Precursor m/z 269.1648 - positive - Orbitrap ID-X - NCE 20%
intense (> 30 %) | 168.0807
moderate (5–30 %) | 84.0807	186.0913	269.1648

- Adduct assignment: [M+H]+
- Computed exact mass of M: 268.1576
- What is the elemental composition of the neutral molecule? C17H20N2O
- functional_groups: secondary amine; benzene ring; pyridine; piperidine
- Enter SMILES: c1ccc(C(OC2CCNCC2)c2ccccn2)cc1
